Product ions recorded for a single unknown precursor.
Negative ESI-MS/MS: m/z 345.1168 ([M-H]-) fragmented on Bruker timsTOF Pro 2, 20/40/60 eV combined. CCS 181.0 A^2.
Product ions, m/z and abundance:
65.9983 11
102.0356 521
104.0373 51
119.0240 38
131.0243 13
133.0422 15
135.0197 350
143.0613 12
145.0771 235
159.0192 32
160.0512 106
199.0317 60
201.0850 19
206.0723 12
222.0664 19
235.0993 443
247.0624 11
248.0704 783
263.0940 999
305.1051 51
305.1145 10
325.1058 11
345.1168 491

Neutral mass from [M-H]-: 345.1168 + 1.0073 = 346.1241 Da.
Elemental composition C17H16F2N4O2 (-0.2 ppm, RDBE 11), picked from 80 formulas within 10 ppm.
Identify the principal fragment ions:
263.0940 C15H11N4O-, loss of C2H4F2O
235.0993 C14H11N4-, loss of C3H4F2O2
160.0512 C8H6N3O-, loss of C9H9F2NO
145.0771 C9H9N2-, loss of C8H6F2N2O2
135.0197 C6H3N2O2-, loss of C11H12F2N2
Identified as 3-[(3-cyanophenyl)methyl]-1-[2-(2,2-difluoroethoxy)pyridin-3-yl]-3-methylurea (C17H16F2N4O2); SMILES: CN(Cc1cccc(C#N)c1)C(=O)Nc1cccnc1OCC(F)F
